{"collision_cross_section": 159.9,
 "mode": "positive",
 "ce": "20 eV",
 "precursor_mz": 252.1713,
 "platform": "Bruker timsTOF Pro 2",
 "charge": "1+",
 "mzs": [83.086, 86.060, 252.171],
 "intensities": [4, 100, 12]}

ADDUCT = [M+H]+
FORMULA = C13H21N3O2
PRECURSOR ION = C13H22N3O2+
RDBE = 5
GROUPS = urea
SMILES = Cc1noc(C)c1N(C)C(=O)NC1CCCCC1
